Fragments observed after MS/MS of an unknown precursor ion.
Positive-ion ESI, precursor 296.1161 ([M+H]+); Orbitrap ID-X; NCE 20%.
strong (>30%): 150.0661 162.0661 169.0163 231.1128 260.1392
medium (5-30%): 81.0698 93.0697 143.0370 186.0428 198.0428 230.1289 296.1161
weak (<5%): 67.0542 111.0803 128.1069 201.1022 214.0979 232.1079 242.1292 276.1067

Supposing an [M+H]+ ion, M works out to 296.1161 - 1.0073 = 295.1088 Da.
Neutral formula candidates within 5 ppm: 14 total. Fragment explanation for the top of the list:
C14H18ClN3O2 +0.2 ppm, 99%
C13H18N3O3P +0.8 ppm, 77%
C7H18ClN9S -2.1 ppm, 46%
C12H14FN5O3 +2.6 ppm, 73%
C9H19Cl2N7 +3.1 ppm, 70%
C13H18N3O3P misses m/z 260.1392; C14H18ClN3O2 gets it as C14H18N3O2+.
The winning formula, C14H18ClN3O2, shows a +0.2 ppm deviation and RDBE 7.
Taking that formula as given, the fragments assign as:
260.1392 C14H18N3O2+, loss of hydrogen chloride (ClH)
231.1128 C13H15N2O2+, loss of CH4ClN
169.0163 C7H6ClN2O+, loss of C7H13NO
162.0661 C8H8N3O+, loss of C6H11ClO
150.0661 C7H8N3O+, loss of C7H11ClO
Matched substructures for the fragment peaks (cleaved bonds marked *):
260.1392 *c1cncc(NC(=O)N2CCC23CCOCC3)c1C
169.0163 *C(=O)Nc1cncc(Cl)c1C
Hence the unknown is Cc1c(Cl)cncc1NC(=O)N1CCC12CCOCC2, corresponding to C14H18ClN3O2.
